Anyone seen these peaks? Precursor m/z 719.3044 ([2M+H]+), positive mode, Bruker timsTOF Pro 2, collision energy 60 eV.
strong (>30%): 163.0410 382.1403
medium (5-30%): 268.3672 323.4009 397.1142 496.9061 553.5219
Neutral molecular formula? C18H21N3O5. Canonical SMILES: c1(C(=O)N2CCCC(O)(Cc3nc(C)no3)C2)ccc2c(c1)OCCO2.
